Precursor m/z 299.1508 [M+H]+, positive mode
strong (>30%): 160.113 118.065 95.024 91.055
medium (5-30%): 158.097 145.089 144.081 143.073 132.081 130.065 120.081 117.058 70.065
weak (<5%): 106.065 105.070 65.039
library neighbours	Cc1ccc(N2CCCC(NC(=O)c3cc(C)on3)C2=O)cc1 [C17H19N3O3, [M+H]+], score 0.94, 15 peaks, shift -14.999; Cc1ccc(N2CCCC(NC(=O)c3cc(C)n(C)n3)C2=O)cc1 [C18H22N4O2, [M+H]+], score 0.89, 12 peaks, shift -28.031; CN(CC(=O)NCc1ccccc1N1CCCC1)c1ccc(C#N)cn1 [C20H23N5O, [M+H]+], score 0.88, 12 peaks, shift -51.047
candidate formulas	C13H27FO2S2 (-0.4 ppm), C16H18N4O2 (+1.8 ppm), C9H15FN10O (+7.0 ppm), C9H23N4O5P (+9.8 ppm); 28 CHNOPSFCl formulas within 10 ppm
formula	C16H18N4O2
smiles	Cc1ccc(N2CCCC(NC(=O)c3cc[nH]n3)C2=O)cc1
instrument	Bruker timsTOF Pro 2
collision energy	60 eV
ccs	171.4
